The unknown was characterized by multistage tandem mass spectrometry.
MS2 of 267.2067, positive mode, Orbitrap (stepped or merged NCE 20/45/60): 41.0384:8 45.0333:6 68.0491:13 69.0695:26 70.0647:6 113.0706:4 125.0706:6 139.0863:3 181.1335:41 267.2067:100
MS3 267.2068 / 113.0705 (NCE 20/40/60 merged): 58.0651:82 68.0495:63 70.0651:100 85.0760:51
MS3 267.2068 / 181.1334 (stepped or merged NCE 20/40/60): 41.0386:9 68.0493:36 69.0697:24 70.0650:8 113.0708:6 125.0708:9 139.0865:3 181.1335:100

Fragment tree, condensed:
C15H27N2O2+, minus C10H18O gives C5H9N2O+
C15H27N2O2+, minus C5H10O gives C10H17N2O+
- Selected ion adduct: [M+H]+
- Identify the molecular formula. C15H26N2O2
- Which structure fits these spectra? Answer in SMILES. CC(C)C1COC(C(C)(C)C2=NC(C(C)C)CO2)=N1
